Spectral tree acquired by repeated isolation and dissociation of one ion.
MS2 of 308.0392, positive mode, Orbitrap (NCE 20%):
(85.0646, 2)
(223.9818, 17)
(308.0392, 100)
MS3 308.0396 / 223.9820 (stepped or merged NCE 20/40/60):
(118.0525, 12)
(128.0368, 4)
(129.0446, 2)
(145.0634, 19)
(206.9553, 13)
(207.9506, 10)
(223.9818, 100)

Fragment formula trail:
C13H15BrN3O+, minus C5H8O gives C8H7BrN3+
{"adduct": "[M+H]+", "formula": "C13H14BrN3O", "smiles": "Brc1ccc2nc(NCC3CCCO3)ncc2c1"}
